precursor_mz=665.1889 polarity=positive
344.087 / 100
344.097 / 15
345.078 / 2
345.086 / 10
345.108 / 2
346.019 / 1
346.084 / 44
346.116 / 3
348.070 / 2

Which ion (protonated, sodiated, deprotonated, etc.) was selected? [2M+Na]+
Which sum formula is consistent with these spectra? C14H16ClN5O2
MS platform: Bruker timsTOF Pro 2
Collision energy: 20/40 eV combined
CCS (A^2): 270.1
